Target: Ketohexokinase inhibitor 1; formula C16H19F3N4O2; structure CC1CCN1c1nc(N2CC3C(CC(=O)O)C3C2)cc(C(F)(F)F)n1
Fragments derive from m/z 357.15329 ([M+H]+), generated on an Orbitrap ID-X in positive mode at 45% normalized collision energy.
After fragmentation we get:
<pre>
53.03823 7 = C4H5+
55.05392 9 = C4H7+
79.05374 10 = C6H7+
81.03296 22 = C5H5O+
107.04891 8 = C7H7O+
191.05347 24 = C6H6F3N4+
203.05335 14 = C7H6F3N4+
217.06957 8 = C8H8F3N4+
243.08458 6 = C10H10F3N4+
255.08485 61 = C11H10F3N4+
269.10049 9 = C12H12F3N4+
315.10620 100 = C13H14F3N4O2+
</pre>
